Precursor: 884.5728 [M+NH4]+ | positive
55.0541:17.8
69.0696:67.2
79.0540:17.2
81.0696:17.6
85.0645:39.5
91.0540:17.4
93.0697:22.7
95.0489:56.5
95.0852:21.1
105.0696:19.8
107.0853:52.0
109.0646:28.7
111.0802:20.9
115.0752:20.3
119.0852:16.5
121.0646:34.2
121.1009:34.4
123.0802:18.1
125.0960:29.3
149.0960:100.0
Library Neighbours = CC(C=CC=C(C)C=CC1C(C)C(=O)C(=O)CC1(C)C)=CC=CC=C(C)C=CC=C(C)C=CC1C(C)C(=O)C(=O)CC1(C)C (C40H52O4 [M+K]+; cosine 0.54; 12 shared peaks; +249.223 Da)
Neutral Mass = 866.5392
Formula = C47H78O14
Precursor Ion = C47H82NO14+
Diagnostic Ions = 69.0696 = prenyl cation
Smiles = COC1CCC(OC2CC(C3(C)CCC4(CC(O)C(C)C(C(C)C=C(C)C(=O)C(C)CC(C)C(=O)O)O4)O3)OC3(OC(C4OC(O)(CO)C(C)CC4C)CC3C)C2C)OC1C
Name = Dianemycin
Main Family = Streptomycetaceae
Instrument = Orbitrap ID-X
Collision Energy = NCE 60%
